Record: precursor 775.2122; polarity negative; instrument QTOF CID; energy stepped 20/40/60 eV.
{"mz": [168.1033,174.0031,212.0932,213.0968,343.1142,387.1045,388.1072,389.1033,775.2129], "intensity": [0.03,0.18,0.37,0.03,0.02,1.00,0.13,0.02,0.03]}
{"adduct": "[2M-H]-", "formula": "C16H21FN2O6S", "fragments": "212.0932 C10H14NO4-, 174.0031 C6H5FNO2S-", "groups": "carboxylic acid; amide; sulfonamide; benzene ring; aryl fluoride", "smiles": "O=C(CCNS(=O)(=O)c1ccc(F)cc1)NC(C(=O)O)C1CCCOC1"}
